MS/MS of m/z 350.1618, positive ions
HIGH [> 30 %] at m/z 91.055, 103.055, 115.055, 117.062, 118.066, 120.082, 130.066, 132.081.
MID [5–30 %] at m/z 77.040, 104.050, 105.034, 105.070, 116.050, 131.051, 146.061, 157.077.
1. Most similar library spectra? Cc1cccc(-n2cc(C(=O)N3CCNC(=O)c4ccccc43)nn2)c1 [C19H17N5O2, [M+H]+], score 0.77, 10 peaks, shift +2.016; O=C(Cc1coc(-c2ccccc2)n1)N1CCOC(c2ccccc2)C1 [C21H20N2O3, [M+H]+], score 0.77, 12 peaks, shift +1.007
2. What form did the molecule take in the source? [M+H]+
3. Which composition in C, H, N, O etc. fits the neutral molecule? C19H19N5O2
4. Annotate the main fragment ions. 132.081 C9H10N+; 130.066 C9H8N+; 120.082 C8H10N+; 103.055 C8H7+; 91.055 C7H7+
5. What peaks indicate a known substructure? 120.082 = phenylalanine immonium; 91.055 = benzyl/tropylium; 77.040 = phenyl
6. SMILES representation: NC(=O)C(Cc1ccccc1)NC(=O)Cn1cc(-c2ccccc2)nn1
7. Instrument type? Bruker timsTOF Pro 2
8. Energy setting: 60 eV
9. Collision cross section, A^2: 187.5
